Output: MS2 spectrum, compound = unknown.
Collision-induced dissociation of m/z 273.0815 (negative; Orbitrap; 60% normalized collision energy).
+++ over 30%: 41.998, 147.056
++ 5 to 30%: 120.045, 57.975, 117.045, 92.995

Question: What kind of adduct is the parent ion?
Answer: [M-H]-
Question: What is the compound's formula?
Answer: C13H14N4OS
Question: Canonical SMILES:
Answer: C1c2sc(N)nc2CCC1NC(=O)c1ccncc1
